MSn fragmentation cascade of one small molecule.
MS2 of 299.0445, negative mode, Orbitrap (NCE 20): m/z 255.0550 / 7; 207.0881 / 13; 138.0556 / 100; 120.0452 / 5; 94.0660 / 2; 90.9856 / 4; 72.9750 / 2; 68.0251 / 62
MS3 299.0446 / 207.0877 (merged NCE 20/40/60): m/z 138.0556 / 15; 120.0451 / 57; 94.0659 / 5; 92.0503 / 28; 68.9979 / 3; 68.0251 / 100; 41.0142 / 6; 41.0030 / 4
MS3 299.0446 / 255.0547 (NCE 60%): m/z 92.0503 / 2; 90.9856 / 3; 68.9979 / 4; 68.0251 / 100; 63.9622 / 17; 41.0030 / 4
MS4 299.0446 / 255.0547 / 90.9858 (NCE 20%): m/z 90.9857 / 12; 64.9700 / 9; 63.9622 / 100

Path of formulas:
C10H11N4O5S-, minus CO3S gives C9H11N4O2-
C10H11N4O5S-, minus CO2 gives C9H11N4O3S-, minus C7H8N4O gives C2H3O2S-
What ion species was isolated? [M-H]-
What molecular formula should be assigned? C10H12N4O5S
Which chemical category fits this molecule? Carboxylic acids and derivatives / Amino acids, peptides, and analogues
Elucidated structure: CC1(Cn2ccnn2)C(C(=O)O)N2C(=O)CC2S1(=O)=O
Any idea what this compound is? Tazobactam
